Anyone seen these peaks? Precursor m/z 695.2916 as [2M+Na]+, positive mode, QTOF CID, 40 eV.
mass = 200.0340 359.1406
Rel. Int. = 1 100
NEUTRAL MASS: 336.1508
FORMULA: C17H24N2O3S
SMILES: CC(CCS(C)(=O)=O)NC(=O)N1CCC=C(c2ccccc2)C1
